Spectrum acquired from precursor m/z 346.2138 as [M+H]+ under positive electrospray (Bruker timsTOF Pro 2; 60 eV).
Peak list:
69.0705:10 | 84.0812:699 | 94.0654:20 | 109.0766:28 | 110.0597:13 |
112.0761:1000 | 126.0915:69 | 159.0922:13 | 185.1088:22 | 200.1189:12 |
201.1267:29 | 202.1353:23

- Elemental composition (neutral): C19H27N3O3
- Functional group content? amide; benzene ring; piperidine
- Assigned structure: CC(=O)N1CCCC(C(=O)Nc2cccc(NC(=O)C(C)(C)C)c2)C1
